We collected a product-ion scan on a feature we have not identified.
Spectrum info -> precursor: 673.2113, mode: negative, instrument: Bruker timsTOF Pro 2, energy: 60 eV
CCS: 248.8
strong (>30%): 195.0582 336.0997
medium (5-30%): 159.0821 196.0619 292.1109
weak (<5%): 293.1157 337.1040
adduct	[2M-H]-
formula	C17H20ClNO4
smiles	O=C(O)C1CCN(C(=O)C2(c3ccc(Cl)cc3)CCOCC2)C1
name	1-[4-(4-chlorophenyl)oxane-4-carbonyl]pyrrolidine-3-carboxylic acid
